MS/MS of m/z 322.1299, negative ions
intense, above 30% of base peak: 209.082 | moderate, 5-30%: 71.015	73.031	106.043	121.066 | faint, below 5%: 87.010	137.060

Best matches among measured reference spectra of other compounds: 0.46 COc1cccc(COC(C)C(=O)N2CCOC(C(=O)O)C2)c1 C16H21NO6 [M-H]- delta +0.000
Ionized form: [M-H]-
Assigned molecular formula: C16H21NO6
Annotated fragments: 137.060 C8H9O2-; 121.066 C8H9O-; 106.043 C7H6O-; 73.031 C3H5O2-; 71.015 C3H3O2-
Q: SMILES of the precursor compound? COc1cccc(COC(C)C(=O)N2CCOCC2C(=O)O)c1
Instrument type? Bruker timsTOF Pro 2
Collision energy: 40 eV
CCS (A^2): 172.9
